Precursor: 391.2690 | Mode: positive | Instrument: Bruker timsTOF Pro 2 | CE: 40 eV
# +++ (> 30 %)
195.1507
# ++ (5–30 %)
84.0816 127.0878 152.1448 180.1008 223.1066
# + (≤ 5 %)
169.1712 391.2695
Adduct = [M+H]+
Formula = C19H33F3N4O
Smiles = O=C(NCC1CCN(CC(F)(F)F)CC1)NC1CCN(C2CCCC2)CC1
Name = 1-(1-cyclopentylpiperidin-4-yl)-3-{[1-(2,2,2-trifluoroethyl)piperidin-4-yl]methyl}urea
